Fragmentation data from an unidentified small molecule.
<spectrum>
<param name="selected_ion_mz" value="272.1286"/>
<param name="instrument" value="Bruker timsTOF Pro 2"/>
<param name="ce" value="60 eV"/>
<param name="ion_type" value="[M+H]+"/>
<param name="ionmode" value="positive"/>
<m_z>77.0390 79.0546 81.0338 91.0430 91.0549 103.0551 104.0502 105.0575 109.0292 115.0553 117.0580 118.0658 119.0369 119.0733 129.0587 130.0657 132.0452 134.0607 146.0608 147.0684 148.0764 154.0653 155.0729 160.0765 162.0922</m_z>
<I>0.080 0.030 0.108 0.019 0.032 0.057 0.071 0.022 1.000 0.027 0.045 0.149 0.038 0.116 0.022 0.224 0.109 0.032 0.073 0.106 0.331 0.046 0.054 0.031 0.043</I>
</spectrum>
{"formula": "C16H17NO3", "smiles": "COc1ccc2c(c1)CCCN2C(=O)c1occc1C"}
